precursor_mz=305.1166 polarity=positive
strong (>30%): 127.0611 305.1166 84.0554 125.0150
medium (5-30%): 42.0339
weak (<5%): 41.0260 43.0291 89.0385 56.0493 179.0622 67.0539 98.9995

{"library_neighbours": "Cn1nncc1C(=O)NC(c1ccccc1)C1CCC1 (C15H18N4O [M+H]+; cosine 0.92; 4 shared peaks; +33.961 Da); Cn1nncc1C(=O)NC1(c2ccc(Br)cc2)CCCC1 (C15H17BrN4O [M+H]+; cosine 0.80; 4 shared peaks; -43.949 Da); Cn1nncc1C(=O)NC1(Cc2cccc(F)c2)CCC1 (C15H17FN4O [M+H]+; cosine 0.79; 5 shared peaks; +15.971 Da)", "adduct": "[M+H]+", "neutral_mass": "304.1091", "formula": "C15H17ClN4O", "fragments": "127.0611 C4H7N4O+; 125.0150 C7H6Cl+; 84.0554 C3H6N3+", "groups": "amide; benzene ring; aryl chloride", "smiles": "n1ncc(C(=O)NC(c2ccc(Cl)cc2)C2CCC2)n1C", "instrument": "Orbitrap ID-X, MSn scans merged into one pseudo-MS2", "collision_energy": "NCE 20/30/40/60 merged"}
